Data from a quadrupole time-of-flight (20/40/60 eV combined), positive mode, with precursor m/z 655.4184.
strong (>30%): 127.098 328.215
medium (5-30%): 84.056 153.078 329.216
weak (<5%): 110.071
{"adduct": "[2M+H]+", "formula": "C18H25N5O", "precursor_ion": "C36H51N10O2+", "fragments": "328.215 C18H26N5O+; 153.078 C6H9N4O+; 127.098 C5H11N4+; 110.071 C5H8N3+; 84.056 C3H6N3+", "smiles": "CC(NC(=O)NC1CCC(c2ccccc2)CC1)c1nncn1C", "name": "3-[1-(4-methyl-4H-1,2,4-triazol-3-yl)ethyl]-1-(4-phenylcyclohexyl)urea"}
